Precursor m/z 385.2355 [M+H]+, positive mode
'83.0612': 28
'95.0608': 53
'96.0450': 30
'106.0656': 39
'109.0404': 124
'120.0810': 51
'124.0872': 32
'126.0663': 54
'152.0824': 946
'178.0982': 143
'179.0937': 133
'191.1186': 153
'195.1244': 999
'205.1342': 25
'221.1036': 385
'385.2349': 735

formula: C20H28N6O2
precursor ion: C20H29N6O2+
rdbe: 10
groups: methoxy, urea, pyridine, piperazine, pyrimidine
smiles: COc1ccnc(N2CCN(C(=O)NCC(c3cccnc3)C(C)C)CC2)n1
instrument: Bruker timsTOF Pro 2
collision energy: 20/40/60 eV combined
ccs: 186.7
